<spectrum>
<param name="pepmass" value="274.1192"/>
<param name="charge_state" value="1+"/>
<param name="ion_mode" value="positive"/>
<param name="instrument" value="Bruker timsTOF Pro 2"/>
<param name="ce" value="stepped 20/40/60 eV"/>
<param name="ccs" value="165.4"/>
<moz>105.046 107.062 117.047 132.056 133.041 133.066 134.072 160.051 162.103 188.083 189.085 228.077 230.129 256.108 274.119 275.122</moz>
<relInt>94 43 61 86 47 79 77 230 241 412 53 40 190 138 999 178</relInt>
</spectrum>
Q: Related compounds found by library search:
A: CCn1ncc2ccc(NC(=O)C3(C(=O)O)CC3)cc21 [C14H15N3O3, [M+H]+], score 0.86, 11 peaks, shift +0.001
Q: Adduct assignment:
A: [M+H]+
Q: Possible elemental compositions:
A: C7H21ClN5O2P (-0.8 ppm), C11H16FN3O4 (-2.1 ppm), C14H15N3O3 (+2.1 ppm), C12H12FN7 (-6.9 ppm); 24 CHNOPSFCl formulas within 10 ppm
Q: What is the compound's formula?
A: C14H15N3O3
Q: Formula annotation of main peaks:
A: 256.108 C14H14N3O2+; 230.129 C13H16N3O+; 188.083 C10H10N3O+; 162.103 C9H12N3+; 160.051 C8H6N3O+; 134.072 C7H8N3+; 132.056 C7H6N3+; 117.047 C7H5N2+
Q: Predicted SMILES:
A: CCn1cc2ccc(NC(=O)C3(C(=O)O)CC3)cc2n1
